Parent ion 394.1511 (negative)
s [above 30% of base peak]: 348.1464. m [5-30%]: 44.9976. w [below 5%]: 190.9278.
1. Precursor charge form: [M+HCOO]-
2. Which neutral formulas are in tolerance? C13H26F3NO4S (-1.6 ppm), C16H25F2NO3S (+1.6 ppm), C19H19N5O2 (-2.8 ppm), C13H24ClF4N3O (-4.3 ppm); 28 CHNOPSFCl formulas within 5 ppm
3. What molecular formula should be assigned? C19H19N5O2
4. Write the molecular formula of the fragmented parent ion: C20H20N5O4-
5. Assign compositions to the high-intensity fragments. 348.1464 C19H18N5O2-
6. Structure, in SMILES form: n1(CC(=O)Nc2ccccc2C)nc(-c2cccnc2)n(C2CC2)c1=O
7. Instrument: Orbitrap ID-X
8. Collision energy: NCE 15%
